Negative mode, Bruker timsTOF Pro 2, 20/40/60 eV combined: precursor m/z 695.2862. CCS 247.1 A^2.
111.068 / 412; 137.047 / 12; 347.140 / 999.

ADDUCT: [2M-H]-
FORMULA: C16H21ClN6O
SMILES: C1(CNC(=O)NCc2nc(C)n[nH]2)CCN(c2ccccc2Cl)C1
